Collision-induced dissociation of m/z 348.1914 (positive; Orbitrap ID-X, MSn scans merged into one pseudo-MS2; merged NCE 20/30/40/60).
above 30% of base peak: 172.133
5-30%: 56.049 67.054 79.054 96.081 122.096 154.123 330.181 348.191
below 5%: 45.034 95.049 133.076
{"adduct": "[M+H]+", "formula": "C18H25N3O4", "smiles": "COCC1(O)CCN(C(C)C(=O)N2CC(=O)Nc3ccccc32)CC1"}
